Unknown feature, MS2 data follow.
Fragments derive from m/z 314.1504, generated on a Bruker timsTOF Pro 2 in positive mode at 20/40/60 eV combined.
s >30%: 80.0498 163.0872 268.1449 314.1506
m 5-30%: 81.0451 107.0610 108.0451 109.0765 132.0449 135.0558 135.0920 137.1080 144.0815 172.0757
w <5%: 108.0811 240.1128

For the [M+H]+ case the neutral comes to 314.1504 - 1.0073 = 313.1431 Da.
How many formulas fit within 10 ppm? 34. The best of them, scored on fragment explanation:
C17H19N3O3 +1.5 ppm, 100%
C14H20FN3O4 -2.1 ppm, 97%
C11H20N7O2P +4.8 ppm, 100%
C10H16FN9O2 +6.5 ppm, 100%
C15H18F3N3O +9.3 ppm, 83%
Fragment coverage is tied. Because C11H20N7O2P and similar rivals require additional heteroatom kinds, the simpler C17H19N3O3 is chosen (+1.5 ppm; RDBE 10).
Given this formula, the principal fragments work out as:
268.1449 C16H18N3O+, loss of formic acid (or H2O + CO) (CH2O2)
163.0872 C9H11N2O+, loss of C8H9NO2
137.1080 C8H13N2+, loss of C9H7NO3
135.0920 C8H11N2+, loss of C9H9NO3
135.0558 C7H7N2O+, loss of C10H13NO2
107.0610 C6H7N2+, loss of C11H13NO3
80.0498 C5H6N+, loss of C12H14N2O3
Substructure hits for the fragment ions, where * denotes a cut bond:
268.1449 *Cc1cccc(NC(=O)c2cn(CC)nc2C2CC2)c1
163.0872 *C(=O)c1cn(CC)nc1C1CC1
137.1080 *c1cn(CC)nc1C1CC1
135.0920 *c1cn(CC)nc1C1CC1
So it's c1c(C(=O)Nc2cccc(CC(=O)O)c2)c(C2CC2)nn1CC, which fits C17H19N3O3.
